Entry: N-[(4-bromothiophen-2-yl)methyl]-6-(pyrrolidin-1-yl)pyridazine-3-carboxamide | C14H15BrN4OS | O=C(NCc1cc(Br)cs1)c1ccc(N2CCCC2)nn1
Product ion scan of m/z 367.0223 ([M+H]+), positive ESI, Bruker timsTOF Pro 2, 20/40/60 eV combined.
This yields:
- Small peaks [up to 5%]: 70.066 / 95.061 / 120.056 / 131.061 / 148.087 / 151.062 / 191.094
- Mid-size peaks [5 to 30%]: 81.045 / 96.004 / 120.082 / 122.071 / 148.076 / 150.104 / 193.109 / 205.109
- Big peaks [over 30%]: 174.922 / 176.082 / 367.024
